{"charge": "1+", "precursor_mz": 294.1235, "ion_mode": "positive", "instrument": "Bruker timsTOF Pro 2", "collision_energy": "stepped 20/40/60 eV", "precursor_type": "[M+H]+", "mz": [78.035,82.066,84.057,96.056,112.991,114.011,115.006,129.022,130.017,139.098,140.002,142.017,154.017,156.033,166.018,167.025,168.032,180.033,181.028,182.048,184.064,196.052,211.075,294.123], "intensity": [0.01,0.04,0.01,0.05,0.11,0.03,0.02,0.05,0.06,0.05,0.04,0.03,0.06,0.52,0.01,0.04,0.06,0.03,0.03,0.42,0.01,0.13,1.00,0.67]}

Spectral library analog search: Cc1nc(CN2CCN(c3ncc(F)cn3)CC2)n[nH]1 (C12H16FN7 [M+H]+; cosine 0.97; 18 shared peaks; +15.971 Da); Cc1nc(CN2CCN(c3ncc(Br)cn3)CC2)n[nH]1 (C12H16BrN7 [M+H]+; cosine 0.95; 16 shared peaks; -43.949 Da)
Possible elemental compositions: C8H17FN7O2P (-1.1 ppm), C10H20F4NO2P (-1.9 ppm), C12H16ClN7 (+2.2 ppm), C11H20ClN3O4 (+6.8 ppm), C13H11N9 (+8.5 ppm); 28 CHNOPSFCl formulas within 10 ppm
Candidate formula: C12H16ClN7
Annotated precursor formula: C12H17ClN7+
Functional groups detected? tertiary amine; piperazine; pyrimidine; aryl chloride
Structural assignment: Cc1nc(CN2CCN(c3ncc(Cl)cn3)CC2)n[nH]1
